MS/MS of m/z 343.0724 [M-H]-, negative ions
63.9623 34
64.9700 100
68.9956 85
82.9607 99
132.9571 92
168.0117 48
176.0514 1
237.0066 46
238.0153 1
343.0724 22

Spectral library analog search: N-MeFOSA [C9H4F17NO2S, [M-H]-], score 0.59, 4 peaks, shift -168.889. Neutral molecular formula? C15H15F3N2O2S. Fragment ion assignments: 168.0117 C7H6NO2S-, 132.9571 CF3O2S-, 68.9956 CF3-, 64.9700 HO2S-, 63.9623 O2S-. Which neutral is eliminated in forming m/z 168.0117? C8H8F3N. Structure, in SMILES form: NC(c1ccccc1)C(NS(=O)(=O)C(F)(F)F)c1ccccc1. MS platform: Orbitrap ID-X, MSn scans merged into one pseudo-MS2. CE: NCE 20/30/40/60 merged.
